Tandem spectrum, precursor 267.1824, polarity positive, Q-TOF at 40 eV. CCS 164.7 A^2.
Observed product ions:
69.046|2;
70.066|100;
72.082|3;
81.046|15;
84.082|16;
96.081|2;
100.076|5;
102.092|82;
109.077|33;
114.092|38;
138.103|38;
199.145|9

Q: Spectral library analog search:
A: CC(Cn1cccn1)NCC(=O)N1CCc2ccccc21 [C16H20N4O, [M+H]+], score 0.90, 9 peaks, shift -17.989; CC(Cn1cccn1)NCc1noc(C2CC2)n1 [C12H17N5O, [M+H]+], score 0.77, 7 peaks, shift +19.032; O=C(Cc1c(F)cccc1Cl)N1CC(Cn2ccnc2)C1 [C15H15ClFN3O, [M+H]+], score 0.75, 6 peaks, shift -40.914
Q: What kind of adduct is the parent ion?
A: [M+H]+
Q: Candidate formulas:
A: C13H22N4O2 (+3.2 ppm), C8H23ClN8 (+6.4 ppm), C10H26N4O2S (-9.5 ppm); 7 CHNOPSFCl formulas within 10 ppm
Q: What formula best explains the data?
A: C13H22N4O2
Q: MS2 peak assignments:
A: 114.092 C6H12NO+, 102.092 C5H12NO+, 70.066 C4H8N+
Q: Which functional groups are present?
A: amide, secondary amine, morpholine, pyrazole
Q: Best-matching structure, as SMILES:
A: CC(Cn1cccn1)NCC(=O)N1CCOC(C)C1
